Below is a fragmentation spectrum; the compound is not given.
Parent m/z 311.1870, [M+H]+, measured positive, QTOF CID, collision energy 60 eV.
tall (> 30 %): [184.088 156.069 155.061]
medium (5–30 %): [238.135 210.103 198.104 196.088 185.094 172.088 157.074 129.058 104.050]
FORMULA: C18H22N4O
SMILES: CC(=O)NCC1CCN(c2ccnc(-c3ccccc3)n2)CC1
NAME: N-{[1-(2-phenylpyrimidin-4-yl)piperidin-4-yl]methyl}acetamide
